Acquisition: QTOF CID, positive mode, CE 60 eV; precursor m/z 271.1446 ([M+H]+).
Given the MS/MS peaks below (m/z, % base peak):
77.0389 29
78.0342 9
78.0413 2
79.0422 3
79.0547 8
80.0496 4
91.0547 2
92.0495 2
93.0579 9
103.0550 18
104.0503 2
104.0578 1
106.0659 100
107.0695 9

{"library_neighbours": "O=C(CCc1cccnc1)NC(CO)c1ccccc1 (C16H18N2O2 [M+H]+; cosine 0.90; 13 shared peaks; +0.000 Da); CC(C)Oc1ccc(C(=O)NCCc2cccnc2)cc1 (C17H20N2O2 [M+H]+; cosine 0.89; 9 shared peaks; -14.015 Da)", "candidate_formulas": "C9H18N8S (-0.7 ppm), C7H20FN6O2P (+1.4 ppm), C16H18N2O2 (+1.8 ppm), C12H24ClFO3 (-9.2 ppm), C9H23FN4S2 (+9.3 ppm); 20 CHNOPSFCl formulas within 10 ppm", "formula": "C16H18N2O2", "fragments": "106.0659 C7H8N+; 103.0550 C8H7+; 93.0579 C6H7N+; 80.0496 C5H6N+; 79.0547 C6H7+; 79.0422 C5H5N+; 78.0342 C5H4N+; 77.0389 C6H5+", "diagnostic_ions": "91.0547 = benzyl/tropylium, 77.0389 = phenyl", "smiles": "O=C(CCc1ccncc1)NC(CO)c1ccccc1", "name": "N-(2-hydroxy-1-phenylethyl)-3-(pyridin-4-yl)propanamide"}
